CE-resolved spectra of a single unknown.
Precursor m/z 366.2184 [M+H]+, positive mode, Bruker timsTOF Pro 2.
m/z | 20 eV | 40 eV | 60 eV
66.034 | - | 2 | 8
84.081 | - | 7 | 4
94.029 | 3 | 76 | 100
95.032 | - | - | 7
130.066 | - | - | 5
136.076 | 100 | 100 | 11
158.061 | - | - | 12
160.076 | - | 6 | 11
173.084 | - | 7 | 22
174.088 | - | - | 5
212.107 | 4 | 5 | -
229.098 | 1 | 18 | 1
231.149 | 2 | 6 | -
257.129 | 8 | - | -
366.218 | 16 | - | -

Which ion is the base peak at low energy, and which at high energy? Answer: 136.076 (C8H10NO+) and 94.029 (C5H4NO+), respectively.
Formula: C22H27N3O2
Smiles: c1(C(=O)N2CCC(c3c[nH]c4ccc(OC)cc34)CC2)cccn1C(C)C
Name: 5-methoxy-3-{1-[1-(propan-2-yl)-1H-pyrrole-2-carbonyl]piperidin-4-yl}-1H-indole
